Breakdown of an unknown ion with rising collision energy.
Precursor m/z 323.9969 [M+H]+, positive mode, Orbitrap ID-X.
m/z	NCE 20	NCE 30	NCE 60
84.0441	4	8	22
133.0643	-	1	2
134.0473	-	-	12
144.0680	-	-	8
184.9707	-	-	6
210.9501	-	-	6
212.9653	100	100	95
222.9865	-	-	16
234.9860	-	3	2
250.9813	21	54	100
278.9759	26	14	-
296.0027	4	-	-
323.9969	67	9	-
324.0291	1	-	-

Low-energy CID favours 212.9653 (C7H6BrN2O+), whereas high-energy CID favours 250.9813 (C10H8BrN2O+).
- State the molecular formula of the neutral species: C12H10BrN3O3
- Any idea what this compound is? 3-(3-bromo-7-oxo-5,7-dihydro-6H-pyrrolo[3,4-b]pyridin-6-yl)piperidine-2,6-dione
- SMILES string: c1c(Br)cnc2c1CN(C1CCC(=O)NC1=O)C2=O
